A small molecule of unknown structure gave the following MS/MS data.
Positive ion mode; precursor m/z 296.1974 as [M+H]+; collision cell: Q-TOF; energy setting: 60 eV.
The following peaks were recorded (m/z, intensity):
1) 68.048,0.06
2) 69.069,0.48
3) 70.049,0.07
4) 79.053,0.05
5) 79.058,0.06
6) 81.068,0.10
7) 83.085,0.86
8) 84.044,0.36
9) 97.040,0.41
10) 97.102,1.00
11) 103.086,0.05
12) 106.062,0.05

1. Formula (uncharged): C15H25N3O3
2. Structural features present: amide, methoxy
3. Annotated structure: C1CCCCC1CC(=O)NC(C)c1nc(CCOC)no1
